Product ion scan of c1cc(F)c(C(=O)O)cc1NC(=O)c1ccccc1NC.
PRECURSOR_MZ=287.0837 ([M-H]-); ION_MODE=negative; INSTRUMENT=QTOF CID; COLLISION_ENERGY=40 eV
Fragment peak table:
90.035:23 110.040:100 116.014:10 136.020:39 223.086:13 223.090:11 227.061:11
